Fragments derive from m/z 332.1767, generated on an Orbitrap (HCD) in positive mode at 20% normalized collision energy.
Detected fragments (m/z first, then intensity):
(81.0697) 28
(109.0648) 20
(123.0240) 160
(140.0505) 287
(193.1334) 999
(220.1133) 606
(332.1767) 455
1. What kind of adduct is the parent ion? [M+H]+
2. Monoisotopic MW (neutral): 331.1696
3. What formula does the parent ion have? C18H23FN3O2+
4. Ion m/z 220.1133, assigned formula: C13H15FNO+
5. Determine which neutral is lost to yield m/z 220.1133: C5H8N2O
6. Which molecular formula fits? C18H22FN3O2
7. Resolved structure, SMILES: CC(C)c1noc(C2(NC(=O)c3ccccc3F)CCCCC2)n1
8. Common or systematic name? 2-FLUORO-N-{1-[3-(PROPAN-2-YL)-1,2,4-OXADIAZOL-5-YL]CYCLOHEXYL}BENZAMIDE
